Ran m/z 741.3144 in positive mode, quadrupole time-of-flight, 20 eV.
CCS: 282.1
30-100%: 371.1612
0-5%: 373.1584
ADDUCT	[2M+H]+
NEUTRAL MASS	370.1529
FORMULA	C20H22N2O5
FRAGMENTS	371.1612 C20H23N2O5+
